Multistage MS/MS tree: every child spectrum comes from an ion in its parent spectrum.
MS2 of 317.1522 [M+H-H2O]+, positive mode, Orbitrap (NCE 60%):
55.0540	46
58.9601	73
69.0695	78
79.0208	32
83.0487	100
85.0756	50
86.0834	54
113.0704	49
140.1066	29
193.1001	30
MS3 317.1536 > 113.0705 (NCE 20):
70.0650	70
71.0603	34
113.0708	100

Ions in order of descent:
C14H25N2O4S+ -(C9H16O3S)-> C5H9N2O+
- Which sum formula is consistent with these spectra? C14H26N2O5S
- Predicted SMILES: C(=O)(O)CC(C)(C)CC(=O)N1CCN(S(=O)(=O)CCC)CC1
